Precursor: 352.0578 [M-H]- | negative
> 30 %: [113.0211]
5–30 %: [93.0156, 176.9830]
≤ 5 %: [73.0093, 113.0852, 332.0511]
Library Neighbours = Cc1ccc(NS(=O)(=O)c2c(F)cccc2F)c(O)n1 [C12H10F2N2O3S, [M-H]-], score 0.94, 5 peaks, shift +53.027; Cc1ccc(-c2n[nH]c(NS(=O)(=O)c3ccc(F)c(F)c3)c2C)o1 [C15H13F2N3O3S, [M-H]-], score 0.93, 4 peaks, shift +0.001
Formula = C15H13F2N3O3S
Name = 2,5-difluoro-N-[4-methyl-3-(5-methylfuran-2-yl)-1H-pyrazol-5-yl]benzene-1-sulfonamide
Smiles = c1cc(F)c(S(=O)(=O)Nc2[nH]nc(-c3ccc(C)o3)c2C)cc1F
Instrument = Bruker timsTOF Pro 2
Collision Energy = 40 eV
Ccs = 178.4
